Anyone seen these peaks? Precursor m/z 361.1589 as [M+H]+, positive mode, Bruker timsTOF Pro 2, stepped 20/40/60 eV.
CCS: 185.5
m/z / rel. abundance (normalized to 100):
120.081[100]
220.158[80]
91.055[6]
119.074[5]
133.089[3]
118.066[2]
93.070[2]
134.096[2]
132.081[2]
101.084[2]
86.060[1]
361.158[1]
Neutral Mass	360.1508
Precursor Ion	C19H25N2O3S+
Fragments	220.158 C13H20N2O+, 120.081 C8H10N+, 119.074 C8H9N+, 91.055 C7H7+
Formula	C19H24N2O3S
Rdbe	9
Groups	amide; aniline nitrogen; sulfonamide; benzene ring
Smiles	CCCNC(=O)CCN(c1ccc(C)cc1)S(=O)(=O)c1ccccc1
